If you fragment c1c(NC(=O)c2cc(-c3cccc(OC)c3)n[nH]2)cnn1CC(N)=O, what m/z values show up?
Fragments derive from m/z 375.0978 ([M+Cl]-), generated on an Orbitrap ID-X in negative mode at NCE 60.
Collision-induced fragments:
++ (5-30%): 280.0830 [C14H10N5O2-]; 65.0139 [C3HN2-]; 44.9978; 118.0294; 143.0244; 95.0247 [C4H3N2O-] | +++ (above 30% of base peak): 41.9981 [CNO-]; 158.0479 [C7H4N5-]; 173.0713 [C10H9N2O-]
